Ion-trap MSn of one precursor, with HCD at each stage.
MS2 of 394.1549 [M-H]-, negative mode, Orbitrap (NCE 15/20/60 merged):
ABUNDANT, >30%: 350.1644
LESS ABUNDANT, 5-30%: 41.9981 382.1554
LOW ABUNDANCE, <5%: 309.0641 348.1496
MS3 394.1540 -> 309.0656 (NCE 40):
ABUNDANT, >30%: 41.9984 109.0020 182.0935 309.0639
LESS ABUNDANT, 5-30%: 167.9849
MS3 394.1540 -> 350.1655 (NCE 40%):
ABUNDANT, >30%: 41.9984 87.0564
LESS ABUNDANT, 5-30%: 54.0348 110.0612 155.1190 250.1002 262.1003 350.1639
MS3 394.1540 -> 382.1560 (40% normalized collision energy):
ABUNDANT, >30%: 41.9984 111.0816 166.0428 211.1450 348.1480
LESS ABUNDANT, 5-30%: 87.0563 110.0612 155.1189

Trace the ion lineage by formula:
C19H25ClN3O4- -(CO2)-> C18H25ClN3O2-
C19H25ClN3O4- -(C)-> C18H25ClN3O4-
Which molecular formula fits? C19H26ClN3O4. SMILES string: CCC(NC(=O)C1CCN(C(=O)N(C)C)CC1)(C(=O)O)c1ccc(Cl)cc1.
